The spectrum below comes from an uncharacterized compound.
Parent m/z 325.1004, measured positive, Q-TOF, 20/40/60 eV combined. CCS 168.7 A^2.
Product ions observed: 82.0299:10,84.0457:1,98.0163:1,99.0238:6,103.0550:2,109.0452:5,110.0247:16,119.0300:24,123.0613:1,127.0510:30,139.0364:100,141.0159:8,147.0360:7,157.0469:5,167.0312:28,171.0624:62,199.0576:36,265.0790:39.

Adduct [M+H]+ -> M = 325.1004 - 1.0073 = 324.0931 Da
formula_candidates=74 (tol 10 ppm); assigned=C15H14F2N2O4; error=+3.0 ppm; rdbe=9
MS2 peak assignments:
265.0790 C13H11F2N2O2+, loss of C2H4O2
199.0576 C10H9F2O2+, loss of C5H6N2O2
171.0624 C9H9F2O+, loss of C6H6N2O3
167.0312 C9H5F2O+, loss of C6H10N2O3
157.0469 C8H7F2O+, loss of C7H8N2O3
139.0364 C8H5F2+, loss of C7H10N2O4
109.0452 C7H6F+, loss of C8H9FN2O4; fluorobenzyl
Observed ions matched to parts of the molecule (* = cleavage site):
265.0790 *C(C)(NC(=O)c1cc(C)no1)c1cc(F)ccc1F
199.0576 *C(C)(C(=O)OC)c1cc(F)ccc1F
171.0624 *C(=O)C(*)(C)c1cc(F)ccc1F
167.0312 *C(=O)C(*)(C)c1cc(F)ccc1F
The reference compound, COC(=O)C(C)(NC(=O)c1cc(C)no1)c1cc(F)ccc1F, has the formula C15H14F2N2O4.
